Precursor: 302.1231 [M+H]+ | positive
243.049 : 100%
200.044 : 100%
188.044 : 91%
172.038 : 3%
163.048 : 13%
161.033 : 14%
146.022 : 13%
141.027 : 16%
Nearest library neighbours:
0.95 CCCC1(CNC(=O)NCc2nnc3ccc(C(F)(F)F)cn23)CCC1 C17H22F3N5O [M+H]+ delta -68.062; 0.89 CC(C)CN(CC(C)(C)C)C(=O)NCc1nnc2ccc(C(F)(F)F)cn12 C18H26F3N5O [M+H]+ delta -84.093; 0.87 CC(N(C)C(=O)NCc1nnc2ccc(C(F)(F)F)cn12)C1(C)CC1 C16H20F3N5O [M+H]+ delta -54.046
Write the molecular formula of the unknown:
C12H14F3N5O
Precursor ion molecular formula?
C12H15F3N5O+
Proposed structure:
CC(C)NC(=O)NCc1nnc2ccc(C(F)(F)F)cn12
Which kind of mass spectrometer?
Bruker timsTOF Pro 2
CE:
40 eV
CCS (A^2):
165.2
